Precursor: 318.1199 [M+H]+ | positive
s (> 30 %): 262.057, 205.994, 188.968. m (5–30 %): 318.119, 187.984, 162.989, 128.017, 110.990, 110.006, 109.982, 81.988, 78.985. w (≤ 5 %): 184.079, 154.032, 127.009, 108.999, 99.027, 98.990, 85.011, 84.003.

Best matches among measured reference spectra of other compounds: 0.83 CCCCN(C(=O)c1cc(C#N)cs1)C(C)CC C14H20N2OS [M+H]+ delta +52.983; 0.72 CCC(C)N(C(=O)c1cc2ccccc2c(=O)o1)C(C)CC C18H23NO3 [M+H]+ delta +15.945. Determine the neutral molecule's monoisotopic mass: 317.1119. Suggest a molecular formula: C14H23NO3S2. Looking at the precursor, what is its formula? C14H24NO3S2+. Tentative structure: N(C(=O)c1cc(S(C)(=O)=O)cs1)(C(C)CC)C(C)CC. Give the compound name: N,N-bis(butan-2-yl)-4-methanesulfonylthiophene-2-carboxamide. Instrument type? Bruker timsTOF Pro 2. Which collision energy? 20/40/60 eV combined. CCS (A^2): 176.6.
